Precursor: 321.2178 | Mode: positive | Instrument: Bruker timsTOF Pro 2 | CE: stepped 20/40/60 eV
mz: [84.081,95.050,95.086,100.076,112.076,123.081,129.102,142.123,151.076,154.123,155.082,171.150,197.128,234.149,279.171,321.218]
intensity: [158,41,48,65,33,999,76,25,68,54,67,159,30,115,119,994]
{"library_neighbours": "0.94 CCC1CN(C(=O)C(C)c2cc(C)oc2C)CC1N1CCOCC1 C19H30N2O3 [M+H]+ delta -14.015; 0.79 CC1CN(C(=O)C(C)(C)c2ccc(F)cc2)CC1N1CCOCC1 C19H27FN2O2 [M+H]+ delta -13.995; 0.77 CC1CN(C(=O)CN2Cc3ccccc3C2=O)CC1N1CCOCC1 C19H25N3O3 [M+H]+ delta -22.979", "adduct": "[M+H]+", "candidate_formulas": "C18H28N2O3 (+1.7 ppm), C16H33O4P (-3.5 ppm), C15H32N2O3S (-8.9 ppm); 15 CHNOPSFCl formulas within 10 ppm", "formula": "C18H28N2O3", "groups": "amide, tertiary amine, morpholine, pyrrolidine, furan", "smiles": "Cc1cc(C(C)C(=O)N2CC(C)C(N3CCOCC3)C2)c(C)o1"}
